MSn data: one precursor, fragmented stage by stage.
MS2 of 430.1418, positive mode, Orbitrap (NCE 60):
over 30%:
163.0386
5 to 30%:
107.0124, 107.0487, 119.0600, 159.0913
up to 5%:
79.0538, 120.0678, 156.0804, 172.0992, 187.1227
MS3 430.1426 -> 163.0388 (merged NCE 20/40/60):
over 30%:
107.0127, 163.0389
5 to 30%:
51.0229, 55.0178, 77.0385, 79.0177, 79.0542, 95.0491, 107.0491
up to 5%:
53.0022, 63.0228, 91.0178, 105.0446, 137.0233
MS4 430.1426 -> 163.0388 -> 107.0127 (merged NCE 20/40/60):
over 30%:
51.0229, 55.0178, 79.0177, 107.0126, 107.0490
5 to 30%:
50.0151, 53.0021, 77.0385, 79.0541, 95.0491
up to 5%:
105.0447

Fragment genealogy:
C21H24N3O5S+ -(C12H17N3O2S)-> C9H7O3+ -(C3H4O)-> C6H3O2+
Question: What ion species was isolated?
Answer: [M+H]+
Question: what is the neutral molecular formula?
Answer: C21H23N3O5S
Question: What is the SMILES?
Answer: CN1c2ccccc2N(C2CCN(C(=O)c3cccc4c3OCCO4)CC2)S1(=O)=O
